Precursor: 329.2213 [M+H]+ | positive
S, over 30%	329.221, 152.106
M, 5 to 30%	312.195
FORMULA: C20H28N2O2
FRAGMENTS: 312.195 C20H26NO2+; 152.106 C9H14NO+
RDBE: 8
SMILES: O=C(CC1CC2CCC(C1)N2)Nc1ccc(OC2CCCC2)cc1
INSTRUMENT: Orbitrap ID-X
COLLISION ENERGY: NCE 20
